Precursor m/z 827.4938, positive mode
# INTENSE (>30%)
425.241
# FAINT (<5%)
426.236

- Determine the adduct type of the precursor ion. [2M+Na]+
- Neutral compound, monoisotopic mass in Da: 402.2519
- Which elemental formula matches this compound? C23H34N2O4
- Give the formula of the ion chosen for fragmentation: C46H68N4NaO8+
- Top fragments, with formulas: 425.241 C23H34N2NaO4+
- MS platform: Bruker timsTOF Pro 2
- Collision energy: 60 eV
- Collision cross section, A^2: 284.5
